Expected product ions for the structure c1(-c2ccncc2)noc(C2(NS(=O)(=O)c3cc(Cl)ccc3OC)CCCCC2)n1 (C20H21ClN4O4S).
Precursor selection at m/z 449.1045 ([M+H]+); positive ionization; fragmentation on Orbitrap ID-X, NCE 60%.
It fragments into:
69.057 = 2
79.054 = 2 C6H7+
82.065 = 5
95.049 = 8
96.080 = 13 C6H10N+
97.088 = 16 C6H11N+
98.096 = 5 C6H12N+
105.044 = 100
112.075 = 4
113.015 = 15 C6H6Cl+
120.055 = 8 C6H6N3+
121.039 = 46
129.010 = 4 C6H6ClO+
139.006 = 4
148.050 = 59 C7H6N3O+
157.005 = 5
158.966 = 4 C6H4ClOS+
222.983 = 5
228.113 = 3 C13H14N3O+
243.124 = 2 C13H15N4O+
